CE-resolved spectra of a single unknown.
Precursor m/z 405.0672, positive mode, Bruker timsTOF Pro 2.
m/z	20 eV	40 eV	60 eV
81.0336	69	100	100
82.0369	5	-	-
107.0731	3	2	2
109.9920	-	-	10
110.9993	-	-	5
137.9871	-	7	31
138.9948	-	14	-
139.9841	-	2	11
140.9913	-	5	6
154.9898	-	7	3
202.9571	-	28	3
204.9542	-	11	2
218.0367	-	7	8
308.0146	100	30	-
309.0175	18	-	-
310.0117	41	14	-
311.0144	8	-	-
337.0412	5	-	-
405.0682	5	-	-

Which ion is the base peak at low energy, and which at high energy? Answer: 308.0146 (C14H11ClNO3S+) and 81.0336 (C5H5O+), respectively.
ADDUCT: [M+H]+
FORMULA: C19H17ClN2O4S
SMILES: CN(c1ccccc1)S(=O)(=O)c1ccc(Cl)c(C(=O)NCc2ccco2)c1
